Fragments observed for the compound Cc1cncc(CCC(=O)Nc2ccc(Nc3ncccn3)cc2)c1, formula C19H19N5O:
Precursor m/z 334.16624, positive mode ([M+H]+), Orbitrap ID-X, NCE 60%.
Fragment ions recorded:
peak 92.04946 I=10
peak 106.06512 I=29
peak 107.07292 I=39
peak 108.06818 I=26
peak 120.08078 I=100
peak 148.07573 I=97
peak 170.07152 I=22
peak 184.08719 I=17
peak 185.08234 I=23
peak 186.09027 I=11
peak 187.09802 I=46
peak 227.09314 I=16
